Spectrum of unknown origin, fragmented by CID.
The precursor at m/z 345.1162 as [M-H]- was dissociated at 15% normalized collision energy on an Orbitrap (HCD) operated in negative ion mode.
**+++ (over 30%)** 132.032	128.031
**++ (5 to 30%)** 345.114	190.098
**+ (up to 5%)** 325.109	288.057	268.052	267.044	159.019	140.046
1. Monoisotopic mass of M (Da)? 346.1241
2. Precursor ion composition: C17H15F2N4O2-
3. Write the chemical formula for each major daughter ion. 190.098 C10H12N3O-; 132.032 C7H4N2O-; 128.031 C6H4F2N-
4. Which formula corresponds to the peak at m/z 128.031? C6H4F2N-
5. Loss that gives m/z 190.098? C7H3F2NO
6. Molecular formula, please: C17H16F2N4O2
7. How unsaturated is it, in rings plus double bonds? 11
8. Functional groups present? tertiary amine; urea; benzene ring; aryl fluoride
9. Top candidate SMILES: CN(C)Cc1noc2ccc(NC(=O)Nc3c(F)cccc3F)cc12
